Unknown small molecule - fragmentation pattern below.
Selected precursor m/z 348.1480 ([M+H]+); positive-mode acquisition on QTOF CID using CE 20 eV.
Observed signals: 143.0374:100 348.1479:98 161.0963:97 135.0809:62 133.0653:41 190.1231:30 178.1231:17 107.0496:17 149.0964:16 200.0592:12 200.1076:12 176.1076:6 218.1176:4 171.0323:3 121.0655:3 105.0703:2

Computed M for [M+H]+: 348.1480 - 1.0073 = 347.1407
Formula: C18H22ClN3O2, +1.9 ppm, RDBE 9 (one of 66 candidates at 10 ppm).
Identify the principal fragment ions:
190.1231 C12H16NO+, loss of C6H7ClN2O
178.1231 C11H16NO+, loss of C7H7ClN2O
161.0963 C11H13O+, loss of C7H10ClN3O
143.0374 C6H8ClN2+, loss of C12H15NO2
135.0809 C9H11O+, loss of C9H12ClN3O
133.0653 C9H9O+, loss of C9H14ClN3O
107.0496 C7H7O+, loss of C11H16ClN3O
Likely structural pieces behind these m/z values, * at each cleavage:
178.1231 *NC1CC1c1ccc(OCC)cc1
161.0963 *C1CC1c1ccc(OCC)cc1
143.0374 *Cn1nc(C)c(Cl)c1C
135.0809 *C(*)c1ccc(OCC)cc1
What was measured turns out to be CCOc1ccc(C2CC2NC(=O)Cn2nc(C)c(Cl)c2C)cc1, i.e. C18H22ClN3O2.
